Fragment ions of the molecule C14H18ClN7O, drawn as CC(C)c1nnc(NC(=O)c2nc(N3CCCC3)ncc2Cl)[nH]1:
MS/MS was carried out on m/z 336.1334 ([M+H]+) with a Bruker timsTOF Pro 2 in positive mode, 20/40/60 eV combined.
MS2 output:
85.980:4 | 112.991:10 C4H2ClN2+ | 128.002:6 C4H3ClN3+ | 138.054:3 | 140.002:34 C5H3ClN3+ |
142.017:25 C5H5ClN3+ | 153.022:3 C7H6ClN2+ | 153.078:13 C6H9N4O+ | 182.049:67 C8H9ClN3+ | 184.064:32 C8H11ClN3+ |
318.124:7 C14H17ClN7+ | 336.134:100 C14H19ClN7O+
